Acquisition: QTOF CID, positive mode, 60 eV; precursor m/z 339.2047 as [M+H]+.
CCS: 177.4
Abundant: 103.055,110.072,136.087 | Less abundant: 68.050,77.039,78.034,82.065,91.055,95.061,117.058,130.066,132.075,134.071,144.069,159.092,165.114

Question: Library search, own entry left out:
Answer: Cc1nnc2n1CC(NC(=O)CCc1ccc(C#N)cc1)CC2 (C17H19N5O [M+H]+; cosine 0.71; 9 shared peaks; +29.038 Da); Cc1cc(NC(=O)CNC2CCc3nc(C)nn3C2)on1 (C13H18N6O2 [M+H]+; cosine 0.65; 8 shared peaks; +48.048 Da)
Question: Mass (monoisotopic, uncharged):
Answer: 338.1967
Question: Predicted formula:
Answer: C17H22N8
Question: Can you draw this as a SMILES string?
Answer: Cc1nc2n(n1)CC(NCc1nnnn1-c1c(C)cccc1C)CC2
